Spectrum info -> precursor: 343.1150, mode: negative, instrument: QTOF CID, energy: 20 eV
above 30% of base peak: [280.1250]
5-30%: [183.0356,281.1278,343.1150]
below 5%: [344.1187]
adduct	[M-H]-
formula	C15H24N2O3S2
fragments	280.1250 C14H20N2O2S-; 183.0356 C8H9NO2S-
groups	aniline nitrogen; sulfonamide; benzene ring
smiles	Cc1c(CS(C)=O)cccc1NS(=O)(=O)N1CCCCCC1
